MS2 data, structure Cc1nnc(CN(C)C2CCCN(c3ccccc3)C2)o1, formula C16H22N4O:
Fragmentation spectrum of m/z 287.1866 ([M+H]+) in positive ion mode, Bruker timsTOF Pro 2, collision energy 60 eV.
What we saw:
strong (>30%): 77.0395 104.0502 118.0658 130.0657 132.0815 158.0970 160.1128
medium (5-30%): 117.0578
Collision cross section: 163.5
